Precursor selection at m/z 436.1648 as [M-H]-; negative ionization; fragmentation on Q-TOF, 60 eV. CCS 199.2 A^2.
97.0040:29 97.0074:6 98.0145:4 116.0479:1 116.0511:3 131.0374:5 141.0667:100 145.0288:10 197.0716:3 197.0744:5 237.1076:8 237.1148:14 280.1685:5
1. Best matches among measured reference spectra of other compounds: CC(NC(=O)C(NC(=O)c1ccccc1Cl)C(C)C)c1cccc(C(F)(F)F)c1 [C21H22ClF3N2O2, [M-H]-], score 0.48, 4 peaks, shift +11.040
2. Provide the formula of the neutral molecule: C21H28ClN3O5
3. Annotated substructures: carboxylic acid; amide; lactam; benzene ring; aryl chloride
4. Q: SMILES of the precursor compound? CC(C)C(NC(=O)c1ccccc1Cl)C(=O)NC1CCN(C(C(=O)O)C(C)C)C1=O
